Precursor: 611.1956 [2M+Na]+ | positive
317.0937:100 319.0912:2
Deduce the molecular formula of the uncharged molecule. C14H18N2O3S. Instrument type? Bruker timsTOF Pro 2. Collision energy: 40 eV. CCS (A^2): 246.2.
